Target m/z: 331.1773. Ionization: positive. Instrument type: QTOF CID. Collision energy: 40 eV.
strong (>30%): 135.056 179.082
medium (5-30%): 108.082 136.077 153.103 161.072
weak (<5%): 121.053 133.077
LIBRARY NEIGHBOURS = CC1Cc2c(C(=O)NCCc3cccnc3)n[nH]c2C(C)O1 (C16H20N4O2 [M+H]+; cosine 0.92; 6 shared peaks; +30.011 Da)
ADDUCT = [M+H]+
FORMULA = C17H22N4O3
NAME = rac-(5R,7S)-N-[2-(6-methoxypyridin-3-yl)ethyl]-5,7-dimethyl-1H,4H,5H,7H-pyrano[3,4-c]pyrazole-3-carboxamide
SMILES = O(C)c1ccc(CCNC(=O)c2n[nH]c3c2CC(C)OC3C)cn1
